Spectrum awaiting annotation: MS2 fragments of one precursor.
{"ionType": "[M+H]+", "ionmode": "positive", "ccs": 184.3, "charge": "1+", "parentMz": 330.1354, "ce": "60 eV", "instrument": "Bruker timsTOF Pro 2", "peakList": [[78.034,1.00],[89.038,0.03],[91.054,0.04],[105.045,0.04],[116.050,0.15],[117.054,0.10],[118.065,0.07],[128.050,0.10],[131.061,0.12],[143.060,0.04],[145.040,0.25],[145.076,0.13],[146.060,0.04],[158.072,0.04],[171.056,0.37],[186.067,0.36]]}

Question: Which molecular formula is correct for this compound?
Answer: C19H15N5O
Question: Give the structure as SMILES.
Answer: Cc1c(C(=O)Nc2cnc3ccccc3c2)cnn1-c1ccccn1
Question: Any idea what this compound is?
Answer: 5-methyl-1-(pyridin-2-yl)-N-(quinolin-3-yl)-1H-pyrazole-4-carboxamide
